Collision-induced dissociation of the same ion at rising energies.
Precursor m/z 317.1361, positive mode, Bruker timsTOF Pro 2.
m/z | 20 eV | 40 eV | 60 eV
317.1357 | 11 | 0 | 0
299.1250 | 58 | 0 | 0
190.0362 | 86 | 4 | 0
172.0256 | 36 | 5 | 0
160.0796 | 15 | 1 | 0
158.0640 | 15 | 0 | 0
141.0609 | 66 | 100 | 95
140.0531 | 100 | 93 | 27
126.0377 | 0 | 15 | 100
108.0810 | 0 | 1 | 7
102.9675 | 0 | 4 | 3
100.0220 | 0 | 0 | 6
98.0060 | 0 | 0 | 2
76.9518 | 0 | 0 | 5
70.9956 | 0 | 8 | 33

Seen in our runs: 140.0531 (C7H10NS+) tops the low-energy scan, 126.0377 (C6H8NS+) tops the high-energy scan.
Adduct	[M+H]+
Fragments	299.1250 C14H23N2OS2+; 190.0362 C7H12NOS2+; 172.0256 C7H10NS2+; 160.0796 C7H14NOS+; 158.0640 C7H12NOS+; 141.0609 C7H11NS+; 140.0531 C7H10NS+; 126.0377 C6H8NS+
Formula	C14H24N2O2S2
Smiles	CC(C)CNC(=O)C(C)S(=O)Cc1csc(C(C)C)n1
